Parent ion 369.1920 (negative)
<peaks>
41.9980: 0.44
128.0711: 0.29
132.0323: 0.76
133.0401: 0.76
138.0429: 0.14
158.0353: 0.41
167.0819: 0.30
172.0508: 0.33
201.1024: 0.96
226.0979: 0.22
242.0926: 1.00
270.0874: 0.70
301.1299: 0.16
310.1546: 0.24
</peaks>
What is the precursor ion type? [M-H]-
Candidate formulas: C13H23FN10O2 (+0.9 ppm), C20H29ClF2N2 (+1.5 ppm), C13H31N4O6P (+3.1 ppm), C20H26N4O3 (-3.3 ppm), C19H34Cl2F2 (-3.5 ppm); 29 CHNOPSFCl formulas within 5 ppm
Which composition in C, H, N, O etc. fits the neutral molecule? C20H26N4O3
Key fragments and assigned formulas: 270.0874 C14H12N3O3-; 242.0926 C13H12N3O2-; 201.1024 C12H13N2O-; 172.0508 C9H6N3O-; 158.0353 C8H4N3O-; 133.0401 C7H5N2O-; 132.0323 C7H4N2O-; 41.9980 CNO-
Top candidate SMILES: C1(C(=O)NC)CCCCN1C(=O)c1ccc2c(c1)[nH]c(=O)n2C1CCCC1
Instrument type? Orbitrap ID-X
Which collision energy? 60% (normalized)
